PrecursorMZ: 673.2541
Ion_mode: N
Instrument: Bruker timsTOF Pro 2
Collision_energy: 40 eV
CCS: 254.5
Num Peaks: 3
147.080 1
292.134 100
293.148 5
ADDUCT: [2M-H]-
NEUTRAL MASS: 337.1314
FORMULA: C20H19NO4
GROUPS: carboxylic acid, amide, benzene ring, furan
SMILES: C(C(=O)NC(C(=O)O)c1ccccc1)c1coc2c(C)c(C)ccc12
